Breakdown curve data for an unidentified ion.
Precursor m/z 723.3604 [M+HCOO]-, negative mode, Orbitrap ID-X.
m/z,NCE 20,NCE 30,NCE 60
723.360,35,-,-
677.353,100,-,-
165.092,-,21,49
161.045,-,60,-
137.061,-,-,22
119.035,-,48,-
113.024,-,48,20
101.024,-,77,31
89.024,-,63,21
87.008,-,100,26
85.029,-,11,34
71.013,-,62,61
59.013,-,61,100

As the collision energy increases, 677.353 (C36H53O12-) gives way to 59.013 (C2H3O2-) as the dominant ion.
{"fragments": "677.353 C36H53O12-, 165.092 C10H13O2-, 161.045 C6H9O5-, 137.061 C8H9O2-, 119.035 C4H7O4-, 113.024 C5H5O3-, 101.024 C4H5O3-, 89.024 C3H5O3-", "formula": "C36H54O12", "class": "Steroidal glycosides", "smiles": "OC(C)(C)C=CC(=O)C(C)(O)C1C(O)CC2(C)C3CC=C4C(CC(OC5OC(CO)C(O)C(O)C5O)C(=O)C4(C)C)C3(C)C(=O)CC12C", "name": "arvenin III"}
